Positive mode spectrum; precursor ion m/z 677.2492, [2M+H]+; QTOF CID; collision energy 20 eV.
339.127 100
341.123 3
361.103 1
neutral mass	338.1201
formula	C18H18N4OS
fragments	339.127 C18H19N4OS+
